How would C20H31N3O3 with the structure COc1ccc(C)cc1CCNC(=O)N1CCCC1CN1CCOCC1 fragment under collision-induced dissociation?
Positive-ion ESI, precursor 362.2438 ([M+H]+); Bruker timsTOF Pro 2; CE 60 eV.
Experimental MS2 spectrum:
{77.039, 4%}|{82.066, 4%}|{84.082, 100%}|{91.055, 55%}|{93.071, 8%}|{100.077, 14%}|{103.055, 10%}|{104.063, 8%}|{112.076, 5%}|{115.055, 10%}|{117.071, 42%}|{119.086, 69%}|{133.066, 6%}|{134.073, 47%}|{139.087, 7%}|{149.097, 68%}
